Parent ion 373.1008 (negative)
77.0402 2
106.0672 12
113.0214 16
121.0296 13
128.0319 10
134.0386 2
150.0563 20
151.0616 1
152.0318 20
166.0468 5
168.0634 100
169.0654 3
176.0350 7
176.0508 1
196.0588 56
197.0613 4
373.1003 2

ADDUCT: [M-H]-
NEUTRAL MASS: 374.1078
FORMULA: C19H16F2N2O4
FRAGMENTS: 196.0588 C10H8F2NO-, 168.0634 C9H8F2N-, 152.0318 C8H4F2N-, 150.0563 C8H8NO2-, 113.0214 C6H3F2-
SMILES: O=C(O)c1ccc(CNC(=O)C2CCN(c3ccc(F)c(F)c3)C2=O)cc1
INSTRUMENT: Bruker timsTOF Pro 2
COLLISION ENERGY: 40 eV
CCS: 191.6
